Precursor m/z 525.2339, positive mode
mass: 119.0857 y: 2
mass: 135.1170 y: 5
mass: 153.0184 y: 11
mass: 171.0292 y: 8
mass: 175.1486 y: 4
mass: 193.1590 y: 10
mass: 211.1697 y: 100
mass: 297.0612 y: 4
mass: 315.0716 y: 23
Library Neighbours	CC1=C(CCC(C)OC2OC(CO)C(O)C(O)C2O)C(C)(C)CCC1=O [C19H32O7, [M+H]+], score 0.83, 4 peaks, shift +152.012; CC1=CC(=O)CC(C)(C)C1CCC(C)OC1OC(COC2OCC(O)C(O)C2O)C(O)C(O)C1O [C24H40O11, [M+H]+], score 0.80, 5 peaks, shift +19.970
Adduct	[M+H]+
Candidate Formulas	C26H36O11 (+1.6 ppm), C18H34F2N10O2S2 (-1.8 ppm), C15H35F2N8O8P (-3.3 ppm); 186 CHNOPSFCl formulas within 5 ppm
Formula	C26H36O11
Fragments	315.0716 C13H15O9+, 211.1697 C13H23O2+, 193.1590 C13H21O+, 171.0292 C7H7O5+, 153.0184 C7H5O4+
Class	Fatty acyl glycosides
Smiles	C1(=O)C=C(C)C(CCC(C)OC2OC(COC(=O)c3cc(O)c(O)c(O)c3)C(O)C(O)C2O)C(C)(C)C1
Instrument	Orbitrap ID-X
Collision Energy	15% (normalized)
